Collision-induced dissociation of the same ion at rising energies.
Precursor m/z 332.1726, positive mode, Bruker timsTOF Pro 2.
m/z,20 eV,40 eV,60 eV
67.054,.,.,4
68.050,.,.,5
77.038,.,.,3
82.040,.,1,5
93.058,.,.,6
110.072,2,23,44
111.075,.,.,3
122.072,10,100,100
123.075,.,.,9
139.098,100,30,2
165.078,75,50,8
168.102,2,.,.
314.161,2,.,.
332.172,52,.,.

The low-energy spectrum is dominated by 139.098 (C6H11N4+), the high-energy spectrum by 122.072 (C6H8N3+).
- Ion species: [M+H]+
- Which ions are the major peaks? 165.078 C7H9N4O+; 139.098 C6H11N4+; 122.072 C6H8N3+; 110.072 C5H8N3+
- Molecular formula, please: C16H21N5O3
- Top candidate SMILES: O=C(NCc1nnc2n1CCC2)NCC(O)COc1ccccc1
